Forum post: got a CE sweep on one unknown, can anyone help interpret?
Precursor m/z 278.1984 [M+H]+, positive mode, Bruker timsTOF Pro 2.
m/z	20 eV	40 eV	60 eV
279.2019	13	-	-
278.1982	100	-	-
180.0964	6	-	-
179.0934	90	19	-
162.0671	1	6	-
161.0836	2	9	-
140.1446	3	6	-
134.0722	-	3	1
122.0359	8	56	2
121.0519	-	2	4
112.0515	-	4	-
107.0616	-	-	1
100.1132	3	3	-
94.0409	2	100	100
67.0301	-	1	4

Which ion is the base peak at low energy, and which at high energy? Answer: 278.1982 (C14H24N5O+) and 94.0409 (C4H4N3+), respectively.
formula: C14H23N5O
smiles: CC1CCCN(C(C)CNC(=O)c2nccnc2N)C1
